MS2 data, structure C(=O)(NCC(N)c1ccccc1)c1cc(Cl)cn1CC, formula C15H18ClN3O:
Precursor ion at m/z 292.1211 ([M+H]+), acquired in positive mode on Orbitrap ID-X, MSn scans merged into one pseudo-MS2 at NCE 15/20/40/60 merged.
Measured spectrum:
48.9839 9
65.0385 7
72.9839 11
93.0572 11
127.9897 19
128.0261 9
156.0210 100
275.0947 25
